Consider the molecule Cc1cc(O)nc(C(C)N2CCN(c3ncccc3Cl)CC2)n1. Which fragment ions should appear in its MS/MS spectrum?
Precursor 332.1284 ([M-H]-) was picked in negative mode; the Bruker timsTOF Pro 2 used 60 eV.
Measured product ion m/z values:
(82.0413; 0.08) | (91.0302; 1.00) "C5H3N2-" | (104.0383; 0.10) "C6H4N2-" | (107.0598; 0.08) "C6H7N2-" | (120.0559; 0.10) "C6H6N3-" | (127.0065; 0.20) "C5H4ClN2-" | (134.0367; 0.10) "C6H4N3O-" | (135.0569; 0.79) "C7H7N2O-" | (137.0711; 0.12) "C7H9N2O-" | (162.0646; 0.10) | (162.0686; 0.10) | (162.0824; 0.06)
